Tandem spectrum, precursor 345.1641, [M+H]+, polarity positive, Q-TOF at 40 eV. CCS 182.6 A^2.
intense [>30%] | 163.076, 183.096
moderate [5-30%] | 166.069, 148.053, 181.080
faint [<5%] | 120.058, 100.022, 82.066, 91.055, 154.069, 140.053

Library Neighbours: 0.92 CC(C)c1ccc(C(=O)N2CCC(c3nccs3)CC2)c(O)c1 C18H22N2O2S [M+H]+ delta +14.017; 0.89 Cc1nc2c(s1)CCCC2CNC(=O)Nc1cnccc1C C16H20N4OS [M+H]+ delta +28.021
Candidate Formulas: C11H26ClFN6OS (+2.0 ppm), C19H24N2O2S (+2.8 ppm), C11H21ClN10O (-5.8 ppm); 64 CHNOPSFCl formulas within 10 ppm
Formula: C19H24N2O2S
Fragments: 183.096 C9H15N2S+, 181.080 C9H13N2S+, 166.069 C9H12NS+, 163.076 C10H11O2+, 148.053 C9H8O2+, 120.058 C8H8O+
Groups: amide; phenol; benzene ring; piperidine; thiazole
Smiles: Cc1cnc(C2CCN(C(=O)c3ccc(C(C)C)cc3O)CC2)s1
